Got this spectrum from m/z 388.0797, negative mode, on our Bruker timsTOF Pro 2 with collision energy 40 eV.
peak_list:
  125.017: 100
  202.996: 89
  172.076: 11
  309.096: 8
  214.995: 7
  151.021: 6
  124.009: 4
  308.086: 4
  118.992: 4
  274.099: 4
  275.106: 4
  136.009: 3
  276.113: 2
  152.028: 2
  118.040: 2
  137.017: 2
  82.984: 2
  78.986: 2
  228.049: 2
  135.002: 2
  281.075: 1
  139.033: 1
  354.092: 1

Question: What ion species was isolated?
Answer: [M-H]-
Question: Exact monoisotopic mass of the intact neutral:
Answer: 389.0868
Question: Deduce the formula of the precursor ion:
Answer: C18H18N3O3S2-
Question: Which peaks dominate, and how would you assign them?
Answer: 202.996 C6H7N2O2S2-, 172.076 C11H10NO-, 125.017 C5H5N2S-
Question: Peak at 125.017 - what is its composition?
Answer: C5H5N2S-
Question: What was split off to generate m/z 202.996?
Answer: C12H11NO
Question: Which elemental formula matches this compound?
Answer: C18H19N3O3S2
Question: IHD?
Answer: 11
Question: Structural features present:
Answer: amide, aniline nitrogen, sulfonamide, benzene ring, thiazole
Question: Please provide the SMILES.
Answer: c12sc(NS(C)(=O)=O)nc1CCN(C(=O)c1ccc3c(c1)CCC=C3)C2
